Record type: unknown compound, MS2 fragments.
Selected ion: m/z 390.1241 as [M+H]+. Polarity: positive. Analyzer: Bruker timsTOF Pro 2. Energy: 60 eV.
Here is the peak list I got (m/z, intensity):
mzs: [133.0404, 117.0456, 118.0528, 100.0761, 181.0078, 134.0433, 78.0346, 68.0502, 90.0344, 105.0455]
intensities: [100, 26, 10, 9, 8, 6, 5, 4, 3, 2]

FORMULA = C17H19N5O4S
SMILES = COC1CC(c2nc(C3CC3)no2)N(S(=O)(=O)c2c[nH]c3ncccc23)C1
